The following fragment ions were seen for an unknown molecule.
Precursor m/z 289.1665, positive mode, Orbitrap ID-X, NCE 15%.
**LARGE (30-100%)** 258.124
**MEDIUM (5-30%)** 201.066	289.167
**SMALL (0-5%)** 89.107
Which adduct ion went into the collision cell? [M+H]+
Formula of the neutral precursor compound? C15H20N4O2
What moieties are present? amide; methoxy; secondary amine; benzene ring; pyrazole
Report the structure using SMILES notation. O=C(c1cn[nH]c1-c1ccc(OC)cc1)N(C)CCNC
